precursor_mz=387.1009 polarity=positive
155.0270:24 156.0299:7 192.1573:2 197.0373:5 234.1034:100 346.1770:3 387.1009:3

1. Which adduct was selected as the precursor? [M+Na]+
2. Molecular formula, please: C17H21ClN4OS
3. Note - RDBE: 9
4. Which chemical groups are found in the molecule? tertiary amine; urea; benzene ring; thiazole; aryl chloride
5. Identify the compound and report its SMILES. Cc1nc(CN2CCCN(C(=O)Nc3cccc(Cl)c3)CC2)cs1
6. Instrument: Orbitrap ID-X
7. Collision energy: NCE 30
